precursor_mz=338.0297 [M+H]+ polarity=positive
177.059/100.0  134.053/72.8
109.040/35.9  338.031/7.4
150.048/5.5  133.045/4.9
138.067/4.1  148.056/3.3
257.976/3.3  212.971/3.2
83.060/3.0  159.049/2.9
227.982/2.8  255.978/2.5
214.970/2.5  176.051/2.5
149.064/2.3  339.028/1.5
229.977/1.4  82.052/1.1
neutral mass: 337.0226
formula: C14H13BrFN3O
fragments: 177.059 C10H8FNO+; 134.053 C9H7F+; 109.040 C5H5N2O+
rdbe: 9
smiles: Cn1nccc1C(=O)N1CCc2c(Br)ccc(F)c2C1
instrument: Bruker timsTOF Pro 2
collision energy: 40 eV
ccs: 170.2
